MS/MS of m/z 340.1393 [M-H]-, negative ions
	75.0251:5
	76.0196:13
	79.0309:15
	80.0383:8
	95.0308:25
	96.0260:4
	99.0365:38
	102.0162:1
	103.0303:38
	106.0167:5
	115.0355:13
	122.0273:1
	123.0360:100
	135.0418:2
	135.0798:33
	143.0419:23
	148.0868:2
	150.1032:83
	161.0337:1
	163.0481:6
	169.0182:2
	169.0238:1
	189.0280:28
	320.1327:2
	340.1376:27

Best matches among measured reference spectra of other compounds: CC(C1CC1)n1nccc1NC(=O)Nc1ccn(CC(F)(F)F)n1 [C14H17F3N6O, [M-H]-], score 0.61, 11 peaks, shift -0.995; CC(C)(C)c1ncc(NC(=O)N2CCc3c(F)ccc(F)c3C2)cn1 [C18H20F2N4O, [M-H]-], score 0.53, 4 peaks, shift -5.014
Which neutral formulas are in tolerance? C15H18F3N5O (+0.7 ppm), C11H20N9O2P (-3.5 ppm), C12H22F3N5OS (-9.2 ppm); 45 CHNOPSFCl formulas within 10 ppm
From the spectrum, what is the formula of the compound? C15H18F3N5O
Ion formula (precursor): C15H17F3N5O-
Label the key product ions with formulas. 189.0280 C7H4F3N2O-, 150.1032 C8H12N3-, 143.0419 C6H5F2N2-, 123.0360 C6H4FN2-, 103.0303 C6H3N2-
Report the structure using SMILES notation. Cn1nc2c(c1NC(=O)Cc1ccn(CC(F)(F)F)n1)CCCC2
Instrument: Bruker timsTOF Pro 2
CE: 40 eV
Collision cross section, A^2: 185.3
